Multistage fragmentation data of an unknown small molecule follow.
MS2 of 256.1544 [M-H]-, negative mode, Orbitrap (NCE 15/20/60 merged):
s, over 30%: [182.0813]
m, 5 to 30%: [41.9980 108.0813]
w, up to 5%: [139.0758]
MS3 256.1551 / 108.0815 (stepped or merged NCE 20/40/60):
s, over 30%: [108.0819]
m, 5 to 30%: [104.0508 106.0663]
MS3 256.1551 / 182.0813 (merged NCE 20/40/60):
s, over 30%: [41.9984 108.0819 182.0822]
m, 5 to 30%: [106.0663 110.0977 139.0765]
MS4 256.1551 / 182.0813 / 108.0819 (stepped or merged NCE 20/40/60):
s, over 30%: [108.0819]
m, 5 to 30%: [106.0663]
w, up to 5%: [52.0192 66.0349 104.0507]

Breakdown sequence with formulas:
C13H22NO4-, minus C6H12O4 gives C7H10N-
C13H22NO4-, minus C4H10O gives C9H12NO3-, minus C2H2O3 gives C7H10N-
1. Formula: C13H23NO4
2. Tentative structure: CC(C)(C)OC(=O)NC(CC1CCCC1)C(=O)O
